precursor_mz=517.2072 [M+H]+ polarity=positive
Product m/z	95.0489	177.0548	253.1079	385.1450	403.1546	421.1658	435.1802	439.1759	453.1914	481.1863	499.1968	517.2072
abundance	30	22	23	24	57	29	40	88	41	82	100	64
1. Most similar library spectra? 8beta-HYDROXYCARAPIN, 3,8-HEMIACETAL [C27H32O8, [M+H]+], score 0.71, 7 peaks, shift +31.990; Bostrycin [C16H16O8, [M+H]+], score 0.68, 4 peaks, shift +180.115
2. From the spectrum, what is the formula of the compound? C27H32O10
3. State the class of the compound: Fatty Acyls / Eicosanoids
4. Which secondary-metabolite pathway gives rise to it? Terpenoids; Triterpenoids; Limonoids
5. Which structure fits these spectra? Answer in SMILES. COC(=O)C(O)C1C2(C)CC3(O)C(C(=O)C2O)C24OC25CC(=O)OC(c2ccoc2)C5(C)CCC4C13C
6. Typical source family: Meliaceae
7. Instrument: Orbitrap ID-X
8. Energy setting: NCE 20%
